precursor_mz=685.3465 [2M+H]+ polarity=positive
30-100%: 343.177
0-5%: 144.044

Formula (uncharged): C18H22N4O3
What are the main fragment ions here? 343.177 C18H23N4O3+
Proposed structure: COCCN1C(=O)NC2CN(C(=O)c3cccc4[nH]ccc34)CCC21
Which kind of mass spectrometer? Bruker timsTOF Pro 2
Which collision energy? 20 eV
CCS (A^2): 256.2
